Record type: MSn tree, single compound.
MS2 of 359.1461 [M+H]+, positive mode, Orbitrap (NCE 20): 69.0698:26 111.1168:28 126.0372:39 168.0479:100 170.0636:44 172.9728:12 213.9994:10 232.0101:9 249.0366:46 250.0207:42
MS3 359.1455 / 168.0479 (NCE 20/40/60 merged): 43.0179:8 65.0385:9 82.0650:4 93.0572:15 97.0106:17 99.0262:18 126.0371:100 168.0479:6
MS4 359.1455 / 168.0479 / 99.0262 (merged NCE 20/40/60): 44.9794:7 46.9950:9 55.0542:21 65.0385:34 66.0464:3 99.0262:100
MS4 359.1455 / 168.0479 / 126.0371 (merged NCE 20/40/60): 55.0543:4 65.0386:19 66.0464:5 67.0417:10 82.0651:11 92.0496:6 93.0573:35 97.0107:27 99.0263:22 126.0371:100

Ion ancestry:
C16H27N2O3S2+, minus C8H17NO2S gives C8H10NOS+, minus C3H3NO gives C5H7S+
C16H27N2O3S2+, minus C8H17NO2S gives C8H10NOS+, minus C2H2O gives C6H8NS+
Which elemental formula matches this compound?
C16H26N2O3S2
What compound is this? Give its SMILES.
CC(=O)NCCc1ccc(S(=O)(=O)NC2CCCCCCC2)s1
